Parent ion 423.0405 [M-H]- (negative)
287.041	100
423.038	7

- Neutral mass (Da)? 424.0475
- Formulas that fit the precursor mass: C17H14F2N4O3S2 (+0.6 ppm), C19H15ClF2N2O3S (+4.2 ppm), C13H23Cl2O9P (+5.0 ppm), C18H15Cl2FN4O3 (-6.5 ppm); 321 CHNOPSFCl formulas within 10 ppm
- Formula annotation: C17H14F2N4O3S2
- Structure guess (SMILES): NS(=O)(=O)c1ccc(Sc2ccccc2C(=O)Nc2cnn(C(F)F)c2)cc1
- MS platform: Bruker timsTOF Pro 2
- Energy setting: 20 eV
- Collision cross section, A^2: 200.7
